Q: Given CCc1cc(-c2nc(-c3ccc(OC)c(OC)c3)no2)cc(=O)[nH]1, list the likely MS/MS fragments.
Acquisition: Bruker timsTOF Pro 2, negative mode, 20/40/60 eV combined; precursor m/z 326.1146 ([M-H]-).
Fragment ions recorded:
119.0252	7
147.0198	11
225.0639	6
253.0574	14
267.0291	10
268.0763	24
282.0527	9
283.1090	9
296.0681	22
297.0753	21
311.0908	11
326.1147	100
